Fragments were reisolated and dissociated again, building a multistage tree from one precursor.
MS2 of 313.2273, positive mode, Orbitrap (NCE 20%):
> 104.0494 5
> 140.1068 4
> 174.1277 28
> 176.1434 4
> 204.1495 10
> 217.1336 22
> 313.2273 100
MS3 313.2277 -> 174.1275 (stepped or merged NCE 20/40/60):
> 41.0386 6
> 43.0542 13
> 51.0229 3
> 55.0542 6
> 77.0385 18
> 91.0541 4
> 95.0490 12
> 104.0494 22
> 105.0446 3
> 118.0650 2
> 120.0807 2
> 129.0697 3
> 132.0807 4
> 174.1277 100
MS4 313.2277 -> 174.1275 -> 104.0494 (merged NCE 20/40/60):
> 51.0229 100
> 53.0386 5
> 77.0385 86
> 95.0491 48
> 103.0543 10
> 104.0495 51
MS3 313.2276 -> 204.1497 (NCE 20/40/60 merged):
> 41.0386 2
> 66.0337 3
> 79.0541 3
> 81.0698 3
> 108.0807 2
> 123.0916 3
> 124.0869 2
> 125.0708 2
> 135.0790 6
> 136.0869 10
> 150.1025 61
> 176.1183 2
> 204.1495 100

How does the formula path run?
C20H29N2O+ -(C8H13NO)-> C12H16N+ -(C5H10)-> C7H6N+
How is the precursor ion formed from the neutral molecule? [M+H]+
Proposed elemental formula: C20H28N2O
2D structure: CCCCCC(=NNC(=O)C1C2CCCCC21)c1ccccc1
